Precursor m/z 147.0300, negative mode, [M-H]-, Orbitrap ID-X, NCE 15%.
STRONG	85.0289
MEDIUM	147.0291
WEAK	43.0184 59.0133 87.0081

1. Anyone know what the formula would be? C5H8O5
2. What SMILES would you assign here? O=C(O)CC(O)CC(=O)O
3. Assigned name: 3-HYDROXYGLUTARIC ACID
